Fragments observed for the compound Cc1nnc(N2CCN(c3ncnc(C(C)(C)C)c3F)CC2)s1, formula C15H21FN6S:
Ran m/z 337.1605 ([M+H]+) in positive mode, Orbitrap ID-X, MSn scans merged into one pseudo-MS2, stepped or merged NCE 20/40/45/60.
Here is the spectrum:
#mz	Rel. Int.
42.034	0.039
58.995	0.186
71.990	0.092
99.001	0.047
100.021	0.039
113.051	0.032
126.059	0.054
140.062	0.065
142.043	0.376
149.107	0.055
153.070	0.082
166.077	0.246
168.059	0.693
169.114	0.034
180.093	0.064
181.101	0.237
192.093	0.028
196.124	1.000
222.140	0.116
337.161	0.929
